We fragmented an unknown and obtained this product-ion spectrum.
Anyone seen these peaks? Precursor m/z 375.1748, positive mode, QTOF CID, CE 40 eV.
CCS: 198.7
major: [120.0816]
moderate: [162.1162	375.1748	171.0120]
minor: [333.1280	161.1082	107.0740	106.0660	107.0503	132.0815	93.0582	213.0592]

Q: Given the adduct [M+H]+, what is the neutral mass? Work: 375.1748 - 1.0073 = 374.1675 Da.
How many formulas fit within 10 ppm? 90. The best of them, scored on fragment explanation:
C20H24ClFN4 +0.5 ppm, 100%
C20H26N2O3S +3.0 ppm, 100%
C12H22N8O6 +3.5 ppm, 100%
C16H26N2O8 -3.7 ppm, 100%
The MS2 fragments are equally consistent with C20H26N2O3S and with C12H22N8O6; C20H26N2O3S is the formula (+3.0 ppm, RDBE 9).
Candidate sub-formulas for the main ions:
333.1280 C17H21N2O3S+, loss of propene (C3H6)
171.0120 C7H7O3S+, loss of C13H20N2
162.1162 C10H14N2+, loss of C10H13O3S
161.1082 C10H13N2+, loss of C10H14O3S
120.0816 C8H10N+, loss of C12H17NO3S
Match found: C20H26N2O3S / Cc1cc(S(=O)(=O)N2CCC(c3ccncc3)CC2)ccc1OC(C)C
